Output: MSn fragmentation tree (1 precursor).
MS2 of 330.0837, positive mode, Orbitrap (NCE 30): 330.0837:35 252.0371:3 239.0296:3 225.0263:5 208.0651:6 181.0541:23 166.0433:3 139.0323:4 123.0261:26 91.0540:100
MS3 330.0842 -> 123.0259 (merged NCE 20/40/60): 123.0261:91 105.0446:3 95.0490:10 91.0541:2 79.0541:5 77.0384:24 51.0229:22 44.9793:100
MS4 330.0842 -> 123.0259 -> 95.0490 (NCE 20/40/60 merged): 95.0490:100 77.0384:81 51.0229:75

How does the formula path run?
C15H16N5S2+ -(C8H9N5S)-> C7H7S+
Q: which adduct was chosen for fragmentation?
[M+H]+
Identify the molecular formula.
C15H15N5S2
Translate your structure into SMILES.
CSc1nc(C)cc(-n2cnc(SCc3ccccc3)n2)n1
